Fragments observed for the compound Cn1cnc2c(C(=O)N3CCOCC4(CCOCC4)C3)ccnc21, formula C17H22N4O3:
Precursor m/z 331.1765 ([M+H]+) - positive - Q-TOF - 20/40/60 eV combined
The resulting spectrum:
mass	Height	annotation
91.0303	3
105.0457	4
132.0562	49	C7H6N3+
159.0676	8	C8H7N4+
160.0517	43	C8H6N3O+
178.0621	2
203.0936	14	C10H11N4O+
331.1784	100	C17H23N4O3+
